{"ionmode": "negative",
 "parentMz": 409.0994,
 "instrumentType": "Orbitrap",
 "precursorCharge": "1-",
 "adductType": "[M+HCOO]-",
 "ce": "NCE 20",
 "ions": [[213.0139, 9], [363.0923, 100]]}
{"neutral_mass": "364.1010", "candidate_formulas": "C16H14F6N2O (+0.5 ppm), C12H16N10S2 (+3.1 ppm), C15H22ClFN2O3S (-3.2 ppm), C20H22Cl2O2 (+4.2 ppm), C17H10F2N8 (+4.3 ppm); 63 CHNOPSFCl formulas within 5 ppm", "formula": "C16H14F6N2O", "rdbe": "8", "smiles": "c1c(C(F)(F)F)cc(C(=O)NCCCn2cccc2)cc1C(F)(F)F"}
